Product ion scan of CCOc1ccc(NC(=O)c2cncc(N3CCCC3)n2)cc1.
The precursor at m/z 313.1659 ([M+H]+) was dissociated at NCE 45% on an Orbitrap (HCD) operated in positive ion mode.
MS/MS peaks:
strong (>30%): 70.0647 148.0864
medium (5-30%): 94.0646 106.0395 121.0632 121.0755 131.0598 137.0829 147.0786 149.0942 166.0608 166.0971 215.0686 226.0971 295.1555 313.1658
